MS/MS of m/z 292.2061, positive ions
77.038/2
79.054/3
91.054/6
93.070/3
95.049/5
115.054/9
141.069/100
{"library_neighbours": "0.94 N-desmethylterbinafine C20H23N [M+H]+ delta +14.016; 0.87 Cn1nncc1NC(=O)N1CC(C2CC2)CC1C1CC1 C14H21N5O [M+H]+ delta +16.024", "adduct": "[M+H]+", "neutral_mass": "291.1987", "candidate_formulas": "C21H25N (+0.4 ppm), C11H23F2N7 (+1.8 ppm), C13H29N3O2S (+2.7 ppm), C18H26FNO (-3.5 ppm)", "formula": "C21H25N", "fragments": "141.069 C11H9+, 115.054 C9H7+, 91.054 C7H7+", "diagnostic_ions": "91.054 = benzyl/tropylium, 77.038 = phenyl", "class": "Benzenoids > Naphthalenes", "smiles": "CN(CC=CC#CC(C)(C)C)Cc1cccc2ccccc12", "name": "terbinafine", "instrument": "Orbitrap ID-X", "collision_energy": "NCE 60%"}
